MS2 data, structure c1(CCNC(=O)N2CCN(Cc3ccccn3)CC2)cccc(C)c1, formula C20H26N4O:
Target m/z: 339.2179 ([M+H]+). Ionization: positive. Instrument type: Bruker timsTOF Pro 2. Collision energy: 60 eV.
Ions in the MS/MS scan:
{"mass": [70.065,80.050,84.069,85.076,92.050,93.058,94.065,99.092,106.066,118.066,135.092,178.134], "relInt": [29,17,30,19,99,28,19,100,17,16,54,21]}
CCS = 175.5
